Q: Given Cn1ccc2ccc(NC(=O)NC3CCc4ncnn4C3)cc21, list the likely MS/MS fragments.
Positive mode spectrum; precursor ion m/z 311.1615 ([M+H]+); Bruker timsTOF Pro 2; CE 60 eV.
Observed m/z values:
S [>30%]: 83.048	96.056	118.065	122.072	132.069	145.076	165.077. M [5-30%]: 70.041	78.034	82.041	84.056	95.061	106.066	107.048	117.058	120.056	128.050	130.066	131.067	147.091.
CCS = 180.0
